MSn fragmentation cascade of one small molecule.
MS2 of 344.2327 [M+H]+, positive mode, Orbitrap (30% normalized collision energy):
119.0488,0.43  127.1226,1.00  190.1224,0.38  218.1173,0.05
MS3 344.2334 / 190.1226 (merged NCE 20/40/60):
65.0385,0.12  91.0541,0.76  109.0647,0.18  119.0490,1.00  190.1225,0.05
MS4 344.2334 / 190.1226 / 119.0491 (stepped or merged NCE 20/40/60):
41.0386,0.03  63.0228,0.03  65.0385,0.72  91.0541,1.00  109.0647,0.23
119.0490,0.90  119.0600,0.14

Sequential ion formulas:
C20H30N3O2+, minus C8H14N2O gives C12H16NO+, minus C4H9N gives C8H7O+
1. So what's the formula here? C20H29N3O2
2. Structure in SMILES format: Cc1ccc(C(=O)NC(C(=O)N2CCN3CCCC3C2)C(C)C)cc1
